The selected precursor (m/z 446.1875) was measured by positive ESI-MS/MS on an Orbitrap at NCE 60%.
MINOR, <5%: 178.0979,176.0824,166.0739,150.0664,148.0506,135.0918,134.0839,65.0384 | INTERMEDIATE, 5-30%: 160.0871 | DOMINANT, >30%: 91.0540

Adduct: [M+H]+
Neutral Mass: 445.1802
Formula: C26H24FN3O3
Fragments: 148.0506 C7H6N3O+, 91.0540 C7H7+
Diagnostic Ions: 91.0540 = benzyl/tropylium
Rdbe: 16
Smiles: O=C(O)c1cnc(CN(Cc2ccc(F)cc2)Cc2ccc(OCc3ccccc3)cc2)[nH]1
